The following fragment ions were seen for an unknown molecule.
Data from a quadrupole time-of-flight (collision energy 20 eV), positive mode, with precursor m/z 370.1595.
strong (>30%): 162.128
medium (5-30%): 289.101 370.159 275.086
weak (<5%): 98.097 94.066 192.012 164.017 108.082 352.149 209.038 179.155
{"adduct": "[M+H]+", "formula": "C20H23N3O2S", "smiles": "Cn1cccc1C1CCCCCN1C(=O)Cc1csc(-c2ccoc2)n1"}
